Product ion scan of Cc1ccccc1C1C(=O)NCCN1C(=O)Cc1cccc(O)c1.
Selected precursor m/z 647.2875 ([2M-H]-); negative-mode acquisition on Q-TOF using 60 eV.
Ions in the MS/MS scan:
mass_to_charge: [107.053,133.028,189.103,254.120]
I: [3.7,100.0,17.5,2.5]
Ion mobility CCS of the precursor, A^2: 246.5
